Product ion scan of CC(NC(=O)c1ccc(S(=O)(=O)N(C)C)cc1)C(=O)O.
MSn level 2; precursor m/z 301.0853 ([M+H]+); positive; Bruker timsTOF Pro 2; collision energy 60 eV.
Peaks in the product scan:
- strong [>30%]: 75.023, 76.031, 77.039, 92.017, 104.027, 104.051, 105.057, 148.077
